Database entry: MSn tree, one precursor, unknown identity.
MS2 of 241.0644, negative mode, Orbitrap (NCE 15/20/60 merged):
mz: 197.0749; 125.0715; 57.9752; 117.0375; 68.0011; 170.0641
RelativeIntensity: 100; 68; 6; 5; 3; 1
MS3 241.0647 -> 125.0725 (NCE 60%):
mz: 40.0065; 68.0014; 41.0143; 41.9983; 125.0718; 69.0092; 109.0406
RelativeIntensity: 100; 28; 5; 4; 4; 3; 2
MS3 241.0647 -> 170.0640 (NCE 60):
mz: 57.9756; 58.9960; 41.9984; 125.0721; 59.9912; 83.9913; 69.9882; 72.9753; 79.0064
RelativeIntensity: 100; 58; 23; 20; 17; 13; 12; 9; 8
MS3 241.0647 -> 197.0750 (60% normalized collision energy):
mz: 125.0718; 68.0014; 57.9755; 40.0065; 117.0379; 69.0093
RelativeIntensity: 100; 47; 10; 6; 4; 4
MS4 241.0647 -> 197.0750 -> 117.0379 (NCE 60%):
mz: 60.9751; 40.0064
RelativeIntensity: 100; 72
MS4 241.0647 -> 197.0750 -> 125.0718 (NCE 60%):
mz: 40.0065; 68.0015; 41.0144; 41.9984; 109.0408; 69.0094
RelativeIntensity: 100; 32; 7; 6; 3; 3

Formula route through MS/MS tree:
C10H13N2O3S- -(CO2)-> C9H13N2OS-
- Adduct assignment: [M-H]-
- Based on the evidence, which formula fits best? C10H14N2O3S
- Output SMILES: CC(C)(C)C(=O)Nc1nc(CC(=O)O)cs1
